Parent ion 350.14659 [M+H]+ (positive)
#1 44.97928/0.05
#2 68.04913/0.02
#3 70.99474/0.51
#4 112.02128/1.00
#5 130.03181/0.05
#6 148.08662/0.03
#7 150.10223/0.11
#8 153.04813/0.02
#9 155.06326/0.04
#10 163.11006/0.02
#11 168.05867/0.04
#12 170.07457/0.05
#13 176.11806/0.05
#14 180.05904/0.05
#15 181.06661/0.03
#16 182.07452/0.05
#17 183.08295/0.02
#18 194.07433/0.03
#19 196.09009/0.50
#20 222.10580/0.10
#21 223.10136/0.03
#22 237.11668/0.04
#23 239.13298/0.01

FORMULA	C16H23N5S2
SMILES	CCc1cc(N2CCN(Cc3csc(C)n3)CC2)nc(SC)n1
INSTRUMENT	Orbitrap ID-X
COLLISION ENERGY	NCE 60
